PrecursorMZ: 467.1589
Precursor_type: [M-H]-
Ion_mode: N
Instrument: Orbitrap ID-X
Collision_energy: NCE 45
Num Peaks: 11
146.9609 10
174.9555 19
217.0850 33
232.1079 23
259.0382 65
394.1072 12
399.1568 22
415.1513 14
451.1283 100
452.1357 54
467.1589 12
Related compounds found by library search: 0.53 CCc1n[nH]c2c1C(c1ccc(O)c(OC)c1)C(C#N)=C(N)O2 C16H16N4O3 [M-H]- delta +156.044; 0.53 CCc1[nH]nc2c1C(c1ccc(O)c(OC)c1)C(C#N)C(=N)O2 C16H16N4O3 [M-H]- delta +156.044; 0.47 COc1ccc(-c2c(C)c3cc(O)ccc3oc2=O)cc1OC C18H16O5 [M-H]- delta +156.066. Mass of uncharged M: 468.1677. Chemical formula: C23H25ClN6O3. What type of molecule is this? Organoheterocyclic compounds > Oxazinanes > Morpholines. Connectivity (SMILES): n1c(Nc2ccc(N3CCOCC3)cc2OC)ncc(Cl)c1Nc1ccccc1C(=O)NC.
